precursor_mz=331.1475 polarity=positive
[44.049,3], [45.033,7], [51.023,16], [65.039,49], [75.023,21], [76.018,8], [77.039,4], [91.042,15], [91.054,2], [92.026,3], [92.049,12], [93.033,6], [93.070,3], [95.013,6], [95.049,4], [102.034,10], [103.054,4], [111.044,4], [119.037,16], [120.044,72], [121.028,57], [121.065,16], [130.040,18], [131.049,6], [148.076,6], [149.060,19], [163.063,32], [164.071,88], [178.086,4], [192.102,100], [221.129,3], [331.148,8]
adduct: [M+H]+
formula: C18H22N2O2S
smiles: CCOc1ccccc1C(=O)NCCN1CCc2sccc2C1
instrument: Orbitrap ID-X, MSn scans merged into one pseudo-MS2
collision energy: merged NCE 20/30/40/60
